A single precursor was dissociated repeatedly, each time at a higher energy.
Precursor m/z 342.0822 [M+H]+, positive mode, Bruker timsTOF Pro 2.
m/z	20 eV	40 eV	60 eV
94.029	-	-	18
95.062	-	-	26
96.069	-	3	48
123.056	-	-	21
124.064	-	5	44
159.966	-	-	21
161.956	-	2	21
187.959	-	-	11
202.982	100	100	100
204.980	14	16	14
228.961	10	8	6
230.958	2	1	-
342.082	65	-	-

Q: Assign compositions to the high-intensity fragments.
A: 228.961 C7H6BrN2O2+; 202.982 C6H8BrN2O+; 187.959 C5H5BrN2O+; 159.966 C4H5BrN2+; 124.064 C6H8N2O+; 123.056 C6H7N2O+; 96.069 C5H8N2+; 95.062 C5H7N2+
Q: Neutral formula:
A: C14H20BrN3O2
Q: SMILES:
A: CC(C)C1(CNC(=O)Nc2cc(=O)n(C)cc2Br)CC1
